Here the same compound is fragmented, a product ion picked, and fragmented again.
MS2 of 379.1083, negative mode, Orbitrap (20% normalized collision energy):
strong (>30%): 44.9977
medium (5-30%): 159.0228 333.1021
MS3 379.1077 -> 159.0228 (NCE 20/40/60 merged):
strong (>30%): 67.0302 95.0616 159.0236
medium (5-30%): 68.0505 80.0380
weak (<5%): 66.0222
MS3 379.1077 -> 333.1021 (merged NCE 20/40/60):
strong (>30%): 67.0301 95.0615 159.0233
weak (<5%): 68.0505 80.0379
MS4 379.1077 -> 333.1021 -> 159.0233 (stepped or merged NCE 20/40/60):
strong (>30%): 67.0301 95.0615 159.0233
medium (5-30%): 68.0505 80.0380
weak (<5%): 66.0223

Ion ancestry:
C16H19N4O5S- -(C11H12N2O3)-> C5H7N2O2S-
C16H19N4O5S- -(CH2O2)-> C15H17N4O3S- -(C10H10N2O)-> C5H7N2O2S-
- Which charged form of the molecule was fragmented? [M+HCOO]-
- Empirical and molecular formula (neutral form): C15H18N4O3S
- SMILES: CCn1cc(S(=O)(=O)N2CCCc3c(C(N)=O)cccc32)cn1
- Molecule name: 1-[(1-ethyl-1H-pyrazol-4-yl)sulfonyl]-1,2,3,4-tetrahydroquinoline-5-carboxamide
